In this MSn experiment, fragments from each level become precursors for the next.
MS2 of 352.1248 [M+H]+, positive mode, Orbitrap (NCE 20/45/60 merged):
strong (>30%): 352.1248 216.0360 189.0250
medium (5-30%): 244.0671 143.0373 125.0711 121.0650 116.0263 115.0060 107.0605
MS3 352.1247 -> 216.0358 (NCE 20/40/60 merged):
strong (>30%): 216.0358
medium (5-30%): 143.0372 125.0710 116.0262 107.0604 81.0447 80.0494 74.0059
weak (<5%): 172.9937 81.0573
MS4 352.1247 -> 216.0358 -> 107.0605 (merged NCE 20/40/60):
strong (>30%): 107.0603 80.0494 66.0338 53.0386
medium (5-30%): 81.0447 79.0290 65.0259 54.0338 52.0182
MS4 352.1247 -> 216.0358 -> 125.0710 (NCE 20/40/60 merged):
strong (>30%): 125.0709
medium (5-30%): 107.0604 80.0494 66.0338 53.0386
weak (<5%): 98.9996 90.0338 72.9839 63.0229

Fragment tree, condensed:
C17H23ClN3OS+ -(C9H12O)-> C8H11ClN3S+
formula	C17H22ClN3OS
smiles	CCN(CC)c1nc(SC)nc(Cl)c1Cc1ccc(OC)cc1
